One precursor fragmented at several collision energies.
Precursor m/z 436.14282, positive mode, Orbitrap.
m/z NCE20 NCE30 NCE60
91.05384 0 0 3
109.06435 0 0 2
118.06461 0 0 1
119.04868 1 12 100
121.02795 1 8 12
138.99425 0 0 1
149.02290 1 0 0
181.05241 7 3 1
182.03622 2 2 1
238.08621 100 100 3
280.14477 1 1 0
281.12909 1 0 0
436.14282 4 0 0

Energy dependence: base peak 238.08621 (C15H12NO2+) at low CE -> 119.04868 (C8H7O+) at high CE.
What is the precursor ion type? [M+H]+. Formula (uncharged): C24H22ClN3O3. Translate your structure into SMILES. Cc1ccc(C(=O)Nc2ccc(C(=O)NCCNC(=O)c3ccccc3Cl)cc2)cc1.
